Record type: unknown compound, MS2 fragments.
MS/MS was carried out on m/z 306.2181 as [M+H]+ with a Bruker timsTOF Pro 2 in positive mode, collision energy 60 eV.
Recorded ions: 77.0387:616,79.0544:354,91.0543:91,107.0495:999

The [M+H]+ assignment implies a neutral mass of 306.2181 - 1.0073 = 305.2108 Da.
Of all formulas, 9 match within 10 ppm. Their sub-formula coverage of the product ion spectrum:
C10H27N9S -0.6 ppm, 66%
C17H27N3O2 +1.6 ppm, 100%
C12H28ClN7 +4.4 ppm, 48%
Formula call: C17H27N3O2 | +1.6 ppm | RDBE 6
Interpretation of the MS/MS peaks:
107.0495 C7H7O+, loss of C10H21N3O
91.0543 C7H7+, loss of C10H21N3O2; benzyl/tropylium
79.0544 C6H7+, loss of C11H21N3O2
77.0387 C6H5+, loss of C11H23N3O2; phenyl
Give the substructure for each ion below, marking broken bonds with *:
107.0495 *Cc1ccccc1O*
91.0543 *Cc1ccccc1*
79.0544 *c1ccccc1*
77.0387 *c1ccccc1*
Record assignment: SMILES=CC(C)Oc1ccccc1CN1CCCCC1CNC(N)=O; formula=C17H27N3O2
